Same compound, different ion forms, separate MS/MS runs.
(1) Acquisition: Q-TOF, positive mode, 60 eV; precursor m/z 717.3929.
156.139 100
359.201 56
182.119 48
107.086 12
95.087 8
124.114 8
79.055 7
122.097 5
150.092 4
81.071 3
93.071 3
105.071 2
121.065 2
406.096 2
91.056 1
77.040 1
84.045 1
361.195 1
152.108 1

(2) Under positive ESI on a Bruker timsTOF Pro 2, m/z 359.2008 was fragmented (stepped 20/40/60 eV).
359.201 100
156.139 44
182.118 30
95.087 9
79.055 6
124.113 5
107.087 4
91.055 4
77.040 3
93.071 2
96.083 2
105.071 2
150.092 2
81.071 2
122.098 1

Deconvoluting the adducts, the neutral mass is 358.1928 from 717.3929 as [2M+H]+, 358.1935 from 359.2008 as [M+H]+.
Question: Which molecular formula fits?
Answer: C17H30N2O4S
Question: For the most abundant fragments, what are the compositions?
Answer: from the [M+H]+ precursor, 182.118 C10H16NO2+; 156.139 C9H18NO+; 124.113 C8H14N+; 95.087 C7H11+; 79.055 C6H7+
Question: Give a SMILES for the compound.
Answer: C1(C2(COC)CN(C(=O)NCCC3CCS(=O)(=O)CC3)C2)CCC1
Question: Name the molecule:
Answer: 3-cyclobutyl-N-[2-(1,1-dioxo-1lambda6-thian-4-yl)ethyl]-3-(methoxymethyl)azetidine-1-carboxamide
